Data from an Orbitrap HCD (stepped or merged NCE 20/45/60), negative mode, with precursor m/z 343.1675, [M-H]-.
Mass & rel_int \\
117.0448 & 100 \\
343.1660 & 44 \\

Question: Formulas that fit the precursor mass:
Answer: C20H20N6 (-0.5 ppm), C22H23F3 (-1.2 ppm), C17H29FN2S2 (-2.4 ppm), C13H26F2N2O6 (-3.2 ppm); 27 CHNOPSFCl formulas within 5 ppm
Question: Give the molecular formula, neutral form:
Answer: C20H20N6
Question: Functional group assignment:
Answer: aniline nitrogen, benzene ring, pyrazole, pyrimidine
Question: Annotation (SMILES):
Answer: Cc1ccc(Nc2nc(Nc3ccccc3)nc3c2cnn3C)c(C)c1
